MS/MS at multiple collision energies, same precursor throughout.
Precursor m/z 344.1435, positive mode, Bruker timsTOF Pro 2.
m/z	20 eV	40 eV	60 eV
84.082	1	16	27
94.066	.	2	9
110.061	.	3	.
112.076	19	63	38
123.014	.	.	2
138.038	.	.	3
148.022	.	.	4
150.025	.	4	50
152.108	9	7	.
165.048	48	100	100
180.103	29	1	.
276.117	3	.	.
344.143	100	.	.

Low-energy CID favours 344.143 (C18H22N3O2S+), whereas high-energy CID favours 165.048 (C8H9N2S+).
- What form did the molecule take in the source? [M+H]+
- Annotate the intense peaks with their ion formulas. 180.103 C10H14NO2+, 165.048 C8H9N2S+, 150.025 C7H6N2S+, 112.076 C6H10NO+, 84.082 C5H10N+
- Suggest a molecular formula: C18H21N3O2S
- Deduced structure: O=C(N=c1sc2ccccc2n1C)C1CCN(C(=O)C2CC2)CC1
